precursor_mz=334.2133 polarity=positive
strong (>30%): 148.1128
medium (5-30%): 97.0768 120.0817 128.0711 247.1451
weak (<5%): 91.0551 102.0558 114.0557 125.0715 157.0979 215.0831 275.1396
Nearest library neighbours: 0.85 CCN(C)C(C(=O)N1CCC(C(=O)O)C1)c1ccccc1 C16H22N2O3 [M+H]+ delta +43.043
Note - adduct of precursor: [M+H]+
Neutral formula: C18H27N3O3
Formula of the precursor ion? C18H28N3O3+
Fragment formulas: 247.1451 C14H19N2O2+, 148.1128 C10H14N+, 128.0711 C6H10NO2+, 120.0817 C8H10N+, 97.0768 C5H9N2+
Do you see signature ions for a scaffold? 91.0551 = benzyl/tropylium
Index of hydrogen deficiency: 7
Groups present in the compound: amide, methoxy, tertiary amine, carbamate, benzene ring
Best-matching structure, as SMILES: CCN(C)C(C(=O)N1CCCN(C(=O)OC)CC1)c1ccccc1
Record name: methyl 4-{2-[ethyl(methyl)amino]-2-phenylacetyl}-1,4-diazepane-1-carboxylate
Which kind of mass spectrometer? Bruker timsTOF Pro 2
CE: 40 eV
CCS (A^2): 172.5
